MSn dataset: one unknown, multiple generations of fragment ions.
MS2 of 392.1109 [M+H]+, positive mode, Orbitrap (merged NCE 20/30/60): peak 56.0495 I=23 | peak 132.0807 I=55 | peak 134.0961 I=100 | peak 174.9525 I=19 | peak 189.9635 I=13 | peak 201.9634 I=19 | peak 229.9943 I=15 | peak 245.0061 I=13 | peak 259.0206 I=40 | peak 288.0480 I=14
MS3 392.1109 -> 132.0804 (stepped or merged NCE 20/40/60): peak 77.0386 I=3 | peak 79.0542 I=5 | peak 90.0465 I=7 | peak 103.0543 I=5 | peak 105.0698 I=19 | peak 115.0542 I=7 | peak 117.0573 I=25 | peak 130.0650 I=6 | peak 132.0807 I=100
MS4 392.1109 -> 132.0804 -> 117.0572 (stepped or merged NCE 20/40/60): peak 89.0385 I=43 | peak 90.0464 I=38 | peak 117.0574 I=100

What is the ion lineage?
C18H22N3O3S2+ -(C9H12N2O3S2)-> C9H10N+ -(CH3)-> C8H7N+
{"formula": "C18H21N3O3S2", "smiles": "O=C(NCC1CNC1)c1sccc1S(=O)(=O)N1CCc2ccccc2C1"}
